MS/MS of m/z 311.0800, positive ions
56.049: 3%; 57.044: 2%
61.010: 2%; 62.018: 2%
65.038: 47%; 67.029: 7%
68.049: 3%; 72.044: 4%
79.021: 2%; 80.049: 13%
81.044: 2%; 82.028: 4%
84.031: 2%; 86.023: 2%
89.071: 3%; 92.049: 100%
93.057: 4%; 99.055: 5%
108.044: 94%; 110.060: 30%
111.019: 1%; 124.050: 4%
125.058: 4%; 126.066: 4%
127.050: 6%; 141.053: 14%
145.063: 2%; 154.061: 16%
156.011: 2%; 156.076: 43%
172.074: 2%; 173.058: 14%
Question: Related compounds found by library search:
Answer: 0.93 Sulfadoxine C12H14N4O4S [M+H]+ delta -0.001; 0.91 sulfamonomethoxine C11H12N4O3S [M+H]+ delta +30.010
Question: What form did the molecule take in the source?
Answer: [M+H]+
Question: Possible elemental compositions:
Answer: C6H17Cl2FN6O3 (+1.3 ppm), C14H15ClN2O4 (+2.2 ppm), C12H14N4O4S (-2.7 ppm), C10H8F2N8O2 (-3.6 ppm); 34 CHNOPSFCl formulas within 5 ppm
Question: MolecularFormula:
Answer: C12H14N4O4S
Question: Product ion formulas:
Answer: 156.076 C6H10N3O2+; 154.061 C6H8N3O2+; 92.049 C6H6N+
Question: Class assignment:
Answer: Benzenesulfonamides
Question: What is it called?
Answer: sulfadimethoxine
Question: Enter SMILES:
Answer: COc1cc(NS(=O)(=O)c2ccc(N)cc2)nc(OC)n1
Question: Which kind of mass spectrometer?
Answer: Orbitrap ID-X
Question: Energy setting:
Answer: 60% (normalized)
